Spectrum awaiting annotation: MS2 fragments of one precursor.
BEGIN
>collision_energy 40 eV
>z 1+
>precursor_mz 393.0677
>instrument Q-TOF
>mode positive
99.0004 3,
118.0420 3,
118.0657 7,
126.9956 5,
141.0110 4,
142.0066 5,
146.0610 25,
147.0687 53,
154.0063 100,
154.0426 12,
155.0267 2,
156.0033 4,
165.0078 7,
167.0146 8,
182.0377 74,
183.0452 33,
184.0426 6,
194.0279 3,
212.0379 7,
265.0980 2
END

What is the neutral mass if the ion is [M+H]+? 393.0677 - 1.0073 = 392.0604 Da.
Formula: C18H17ClN2O4S, +1.7 ppm, RDBE 11 (one of 220 candidates at 10 ppm).
Explaining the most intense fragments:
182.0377 C9H9ClNO+, loss of C9H9NO3S
167.0146 C8H7O2S+, loss of C10H11ClN2O2
154.0426 C8H9ClN+, loss of C10H9NO4S
154.0063 C7H5ClNO+, loss of C11H13NO3S
146.0610 C9H8NO+, loss of C9H10ClNO3S
We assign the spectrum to 7-[(8-chloro-2-methyl-3,4-dihydro-2H-1,4-benzoxazin-4-yl)sulfonyl]-1,2,3,4-tetrahydroisoquinolin-1-one, formula C18H17ClN2O4S, SMILES c1ccc(Cl)c2c1N(S(=O)(=O)c1ccc3c(c1)C(=O)NCC3)CC(C)O2.
Positional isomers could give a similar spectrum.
